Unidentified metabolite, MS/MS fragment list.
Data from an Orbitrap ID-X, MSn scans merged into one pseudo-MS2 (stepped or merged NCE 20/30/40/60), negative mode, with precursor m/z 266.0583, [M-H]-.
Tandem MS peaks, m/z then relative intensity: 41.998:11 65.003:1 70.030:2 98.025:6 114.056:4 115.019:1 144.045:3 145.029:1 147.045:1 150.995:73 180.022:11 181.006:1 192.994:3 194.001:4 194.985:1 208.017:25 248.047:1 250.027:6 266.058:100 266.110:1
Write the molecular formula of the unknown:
C13H14ClNO3
Can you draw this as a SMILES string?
CC(C)(O)CNC(=O)c1ccc(Cl)c2occc12
